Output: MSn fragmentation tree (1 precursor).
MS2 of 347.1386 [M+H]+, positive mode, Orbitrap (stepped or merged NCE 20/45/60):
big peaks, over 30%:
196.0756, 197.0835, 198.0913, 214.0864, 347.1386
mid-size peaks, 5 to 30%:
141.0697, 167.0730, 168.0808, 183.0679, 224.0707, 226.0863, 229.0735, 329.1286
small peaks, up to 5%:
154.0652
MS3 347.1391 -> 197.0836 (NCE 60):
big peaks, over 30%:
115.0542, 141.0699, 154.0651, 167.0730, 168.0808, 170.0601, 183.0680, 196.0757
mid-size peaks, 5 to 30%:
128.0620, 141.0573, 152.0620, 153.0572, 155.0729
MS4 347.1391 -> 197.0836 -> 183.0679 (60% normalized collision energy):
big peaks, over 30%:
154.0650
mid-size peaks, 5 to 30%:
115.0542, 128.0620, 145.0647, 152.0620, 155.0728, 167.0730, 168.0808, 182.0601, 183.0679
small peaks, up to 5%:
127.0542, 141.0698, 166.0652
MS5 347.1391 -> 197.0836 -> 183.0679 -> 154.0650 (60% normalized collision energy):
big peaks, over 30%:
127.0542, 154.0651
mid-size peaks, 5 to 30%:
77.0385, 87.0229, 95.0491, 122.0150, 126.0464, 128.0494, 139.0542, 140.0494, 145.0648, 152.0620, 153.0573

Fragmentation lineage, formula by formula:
C21H19N2O3+ -(C8H8NO2)-> C13H11NO+ -(CH2)-> C12H9NO+ -(CHO)-> C11H8N+
What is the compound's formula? C21H18N2O3
Enter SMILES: Cc1cccc(O)c1NC(=O)c1cncc(-c2ccc3c(c2)CCO3)c1
